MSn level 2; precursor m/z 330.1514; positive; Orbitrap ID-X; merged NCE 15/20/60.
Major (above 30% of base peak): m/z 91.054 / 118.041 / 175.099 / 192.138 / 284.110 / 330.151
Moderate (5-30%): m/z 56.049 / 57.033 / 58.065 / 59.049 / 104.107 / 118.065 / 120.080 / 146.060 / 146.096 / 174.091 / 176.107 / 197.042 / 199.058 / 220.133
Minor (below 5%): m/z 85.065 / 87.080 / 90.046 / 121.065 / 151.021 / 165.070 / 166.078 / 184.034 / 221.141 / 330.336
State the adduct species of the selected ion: [M+H]+. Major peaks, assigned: 284.110 C17H18NOS+; 192.138 C12H18NO+; 175.099 C11H13NO+; 118.041 C8H6O+; 91.054 C7H7+. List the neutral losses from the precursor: C2H6O (ethanol) to 284.110. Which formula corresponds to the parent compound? C19H23NO2S. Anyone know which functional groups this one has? amide, thioether, benzene ring. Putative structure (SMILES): c1ccccc1C(Sc1ccccc1)C(=O)NCCCOCC.
